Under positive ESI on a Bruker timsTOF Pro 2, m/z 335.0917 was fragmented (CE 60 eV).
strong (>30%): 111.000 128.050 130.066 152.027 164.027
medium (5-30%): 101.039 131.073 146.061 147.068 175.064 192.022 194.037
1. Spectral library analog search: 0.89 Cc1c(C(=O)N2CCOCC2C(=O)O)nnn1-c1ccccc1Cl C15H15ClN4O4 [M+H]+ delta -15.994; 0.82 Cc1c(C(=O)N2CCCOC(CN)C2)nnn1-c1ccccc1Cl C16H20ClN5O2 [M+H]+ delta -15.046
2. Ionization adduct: [M+H]+
3. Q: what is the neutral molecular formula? C15H15ClN4O3
4. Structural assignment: Cc1c(C(=O)N2CCCC2C(=O)O)nnn1-c1ccccc1Cl
5. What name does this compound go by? 1-[1-(2-chlorophenyl)-5-methyl-1H-1,2,3-triazole-4-carbonyl]pyrrolidine-2-carboxylic acid
